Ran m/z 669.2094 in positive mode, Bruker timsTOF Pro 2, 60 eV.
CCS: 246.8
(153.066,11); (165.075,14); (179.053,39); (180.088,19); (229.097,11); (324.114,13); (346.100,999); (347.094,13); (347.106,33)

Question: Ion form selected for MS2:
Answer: [2M+Na]+
Question: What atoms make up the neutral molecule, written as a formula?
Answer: C15H18FN3O2S
Question: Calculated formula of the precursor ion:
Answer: C30H36F2N6NaO4S2+
Question: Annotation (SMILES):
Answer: Cc1nc(S(=O)(=O)N2CCC(c3ccc(F)cc3)C2)cn1C
